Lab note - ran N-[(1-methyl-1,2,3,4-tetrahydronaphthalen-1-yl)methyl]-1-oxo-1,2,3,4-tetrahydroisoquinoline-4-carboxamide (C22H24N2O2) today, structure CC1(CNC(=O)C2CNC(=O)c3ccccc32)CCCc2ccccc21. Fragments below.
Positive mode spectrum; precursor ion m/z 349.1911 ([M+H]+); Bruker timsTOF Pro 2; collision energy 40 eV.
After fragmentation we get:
117.070:100 134.061:12 145.029:5 146.060:7 159.117:29 162.056:28 302.154:7
Collision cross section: 175.2
